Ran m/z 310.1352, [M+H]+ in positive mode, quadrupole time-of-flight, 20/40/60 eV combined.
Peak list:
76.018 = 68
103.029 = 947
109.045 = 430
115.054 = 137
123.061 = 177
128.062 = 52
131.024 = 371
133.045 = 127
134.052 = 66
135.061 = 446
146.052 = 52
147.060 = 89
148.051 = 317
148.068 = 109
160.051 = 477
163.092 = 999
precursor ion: C18H17FN3O+
formula: C18H16FN3O
smiles: c1nc(C(=O)N2CCC(C)C2c2cccc(F)c2)ccc1C#N
